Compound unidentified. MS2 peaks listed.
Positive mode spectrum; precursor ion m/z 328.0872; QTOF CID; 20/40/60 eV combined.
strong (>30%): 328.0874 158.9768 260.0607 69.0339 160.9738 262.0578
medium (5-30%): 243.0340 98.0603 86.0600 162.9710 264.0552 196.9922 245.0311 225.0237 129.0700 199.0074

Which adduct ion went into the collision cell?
[M+H]+
Proposed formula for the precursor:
C16H20Cl2NO2+
Identify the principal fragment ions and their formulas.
260.0607 C12H16Cl2NO+, 243.0340 C12H13Cl2O+, 158.9768 C7H5Cl2+, 98.0603 C5H8NO+, 69.0339 C4H5O+
Which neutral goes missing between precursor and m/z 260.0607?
C4H4O
What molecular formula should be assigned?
C16H19Cl2NO2
Number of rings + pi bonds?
7
Which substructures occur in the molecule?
amide, benzene ring, aryl chloride
Structure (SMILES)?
O=C(NCC1(c2ccc(Cl)cc2Cl)CCOCC1)C1CC1
Known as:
N-{[4-(2,4-dichlorophenyl)oxan-4-yl]methyl}cyclopropanecarboxamide
